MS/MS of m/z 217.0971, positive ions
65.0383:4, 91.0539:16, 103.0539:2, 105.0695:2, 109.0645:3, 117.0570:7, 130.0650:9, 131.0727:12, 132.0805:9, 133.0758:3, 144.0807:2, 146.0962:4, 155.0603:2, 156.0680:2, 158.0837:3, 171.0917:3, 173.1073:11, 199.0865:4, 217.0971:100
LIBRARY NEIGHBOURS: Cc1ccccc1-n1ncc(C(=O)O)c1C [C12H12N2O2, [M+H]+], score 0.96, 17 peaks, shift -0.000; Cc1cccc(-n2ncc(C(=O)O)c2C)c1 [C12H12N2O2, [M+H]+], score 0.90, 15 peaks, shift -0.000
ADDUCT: [M+H]+
FORMULA: C12H12N2O2
NEUTRAL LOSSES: H2O (water) to 199.0865, CO2 (carbon dioxide) to 173.1073
SMILES: Cc1ccc(-n2ncc(C(=O)O)c2C)cc1
INSTRUMENT: Orbitrap ID-X
COLLISION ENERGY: NCE 20/45/60 merged
